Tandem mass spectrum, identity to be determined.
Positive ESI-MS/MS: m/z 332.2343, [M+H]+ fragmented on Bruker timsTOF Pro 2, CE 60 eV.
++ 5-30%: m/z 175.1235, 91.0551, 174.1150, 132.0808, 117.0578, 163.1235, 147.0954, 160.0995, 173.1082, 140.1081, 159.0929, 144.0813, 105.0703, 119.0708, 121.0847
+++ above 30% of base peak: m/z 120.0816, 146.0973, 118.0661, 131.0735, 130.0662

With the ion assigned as [M+H]+, the free molecule has mass 332.2343 - 1.0073 = 331.2270.
The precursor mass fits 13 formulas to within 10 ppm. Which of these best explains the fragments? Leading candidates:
C19H29N3O2 +3.2 ppm, 96%
C12H26FN9O +7.8 ppm, 47%
C24H29N -9.0 ppm, 75%
Second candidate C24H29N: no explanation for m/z 175.1235. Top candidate C19H29N3O2: C11H15N2+.
The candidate C19H29N3O2 wins on explained fragment intensity; error +3.2 ppm, RDBE 7.
Formulas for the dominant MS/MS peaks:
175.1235 C11H15N2+, loss of C8H15NO2
174.1150 C11H14N2+, loss of C8H16NO2
146.0973 C10H12N+, loss of C9H18N2O2
132.0808 C9H10N+, loss of C10H20N2O2
131.0735 C9H9N+, loss of C10H21N2O2
130.0662 C9H8N+, loss of C10H22N2O2
120.0816 C8H10N+, loss of C11H20N2O2
118.0661 C8H8N+, loss of C11H22N2O2
91.0551 C7H7+, loss of C12H23N3O2; benzyl/tropylium
Pretty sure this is CC(C)C(=O)NCc1ccccc1N1CCN(C(=O)C(C)C)CC1 - formula checks out as C19H29N3O2.
